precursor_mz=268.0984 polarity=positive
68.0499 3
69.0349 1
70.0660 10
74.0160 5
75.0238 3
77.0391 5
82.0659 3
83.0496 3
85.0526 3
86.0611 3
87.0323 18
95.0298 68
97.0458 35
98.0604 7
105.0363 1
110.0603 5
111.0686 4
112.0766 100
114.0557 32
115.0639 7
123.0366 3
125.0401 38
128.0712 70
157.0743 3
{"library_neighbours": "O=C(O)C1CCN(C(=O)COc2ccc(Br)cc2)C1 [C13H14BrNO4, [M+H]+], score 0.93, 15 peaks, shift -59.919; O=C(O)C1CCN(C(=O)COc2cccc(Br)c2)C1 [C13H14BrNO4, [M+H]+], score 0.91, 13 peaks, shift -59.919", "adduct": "[M+H]+", "candidate_formulas": "C13H14FNO4 (+1.6 ppm), C10H19Cl2N3O (+2.3 ppm), C11H16F3NOS (+2.4 ppm), C9H13N7OS (+3.3 ppm), C11H19F2NS2 (-5.9 ppm); 20 CHNOPSFCl formulas within 10 ppm", "formula": "C13H14FNO4", "precursor_ion": "C13H15FNO4+", "rdbe": "7", "groups": "carboxylic acid; amide; benzene ring; pyrrolidine; aryl fluoride", "smiles": "OC(=O)C1CCN(C(=O)COc2cccc(F)c2)C1", "instrument": "Bruker timsTOF Pro 2", "collision_energy": "40 eV", "ccs": "159.3"}
